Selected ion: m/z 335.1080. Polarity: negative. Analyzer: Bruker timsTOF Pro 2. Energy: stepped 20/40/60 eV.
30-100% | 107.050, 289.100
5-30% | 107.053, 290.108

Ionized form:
[M+HCOO]-
Possible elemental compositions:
C7H20ClFN6OS (+2.1 ppm), C20H15FO (-3.1 ppm), C15H18N2O2S (+3.1 ppm), C12H16F2N2O4 (+6.8 ppm), C9H18ClF3N4O (-8.0 ppm); 38 CHNOPSFCl formulas within 10 ppm
What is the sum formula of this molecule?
C15H18N2O2S
Which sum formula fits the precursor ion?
C16H19N2O4S-
What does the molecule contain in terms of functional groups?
amide; phenol; benzene ring; thiazole
Please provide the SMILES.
Cc1cnc(C(C)(C)NC(=O)Cc2cccc(O)c2)s1
